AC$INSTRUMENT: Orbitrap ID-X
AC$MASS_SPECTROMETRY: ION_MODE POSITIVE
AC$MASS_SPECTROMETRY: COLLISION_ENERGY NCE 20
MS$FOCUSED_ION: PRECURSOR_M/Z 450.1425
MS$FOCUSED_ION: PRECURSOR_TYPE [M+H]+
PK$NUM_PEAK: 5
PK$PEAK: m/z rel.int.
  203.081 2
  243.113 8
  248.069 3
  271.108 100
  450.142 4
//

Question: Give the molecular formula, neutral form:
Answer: C22H19F4N3O3
Question: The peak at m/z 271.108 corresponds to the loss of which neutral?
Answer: C7H5F4N
Question: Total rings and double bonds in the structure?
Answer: 13
Question: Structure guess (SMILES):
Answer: COc1ccc(-c2ccc(=O)n(CCCC(=O)Nc3ccc(F)c(C(F)(F)F)c3)n2)cc1
